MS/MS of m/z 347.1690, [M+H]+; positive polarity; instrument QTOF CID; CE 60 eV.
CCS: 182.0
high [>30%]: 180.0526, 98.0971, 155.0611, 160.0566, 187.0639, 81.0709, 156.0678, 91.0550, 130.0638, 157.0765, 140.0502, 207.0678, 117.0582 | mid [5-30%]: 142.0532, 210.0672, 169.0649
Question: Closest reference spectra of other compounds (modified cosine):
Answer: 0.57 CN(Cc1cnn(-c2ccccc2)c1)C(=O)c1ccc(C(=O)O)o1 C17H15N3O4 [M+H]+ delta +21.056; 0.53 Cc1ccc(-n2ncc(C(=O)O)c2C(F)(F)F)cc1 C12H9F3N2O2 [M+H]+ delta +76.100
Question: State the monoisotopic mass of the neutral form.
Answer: 346.1605
Question: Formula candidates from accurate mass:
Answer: C18H20F2N4O (+3.5 ppm), C12H23ClN8O2 (-4.4 ppm), C17H24F2O5 (+7.3 ppm), C17H28ClFN2S (-8.2 ppm), C10H22N10O2S (-8.9 ppm); 56 CHNOPSFCl formulas within 10 ppm
Question: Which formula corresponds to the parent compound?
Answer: C18H20F2N4O
Question: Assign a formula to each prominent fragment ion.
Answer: 156.0678 C10H8N2+, 98.0971 C6H12N+, 81.0709 C6H9+
Question: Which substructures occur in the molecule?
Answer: urea; benzene ring; pyrazole
Question: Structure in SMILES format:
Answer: Cc1ccccc1-n1ncc(NC(=O)NC23CCCC2C3)c1C(F)F
Question: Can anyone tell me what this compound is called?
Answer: rac-3-[(1R,5R)-bicyclo[3.1.0]hexan-1-yl]-1-[5-(difluoromethyl)-1-(2-methylphenyl)-1H-pyrazol-4-yl]urea
